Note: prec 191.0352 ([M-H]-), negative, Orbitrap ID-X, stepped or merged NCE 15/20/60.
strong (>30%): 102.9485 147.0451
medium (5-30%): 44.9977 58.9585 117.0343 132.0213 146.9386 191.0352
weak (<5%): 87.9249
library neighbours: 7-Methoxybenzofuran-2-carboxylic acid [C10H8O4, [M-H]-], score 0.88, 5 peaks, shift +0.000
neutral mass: 192.0423
formula: C10H8O4
neutral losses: CO2 (carbon dioxide) to 147.0451
smiles: COc1c(C(=O)O)oc2ccccc12
name: 3-methoxy-1-benzofuran-2-carboxylic acid
